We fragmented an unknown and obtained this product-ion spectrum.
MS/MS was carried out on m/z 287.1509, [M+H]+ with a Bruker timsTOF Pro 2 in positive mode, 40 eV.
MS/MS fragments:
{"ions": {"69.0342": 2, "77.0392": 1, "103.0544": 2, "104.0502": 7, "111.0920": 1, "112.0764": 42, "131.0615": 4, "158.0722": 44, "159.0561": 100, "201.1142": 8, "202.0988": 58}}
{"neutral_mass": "286.1430", "precursor_ion": "C15H19N4O2+", "fragments": "202.0988 C11H12N3O+, 201.1142 C11H13N4+, 159.0561 C9H7N2O+, 158.0722 C9H8N3+, 112.0764 C6H10NO+", "formula": "C15H18N4O2", "rdbe": "9", "groups": "amide, benzene ring, pyrazole", "smiles": "C(CNC(=O)c1n[nH]c2ccc(C)cc12)NC(=O)C1CC1"}
